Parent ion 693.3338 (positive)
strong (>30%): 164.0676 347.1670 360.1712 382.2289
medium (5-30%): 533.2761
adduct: [2M+H]+
formula: C17H22N4O4
instrument: Bruker timsTOF Pro 2
collision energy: stepped 20/40 eV
ccs: 250.3
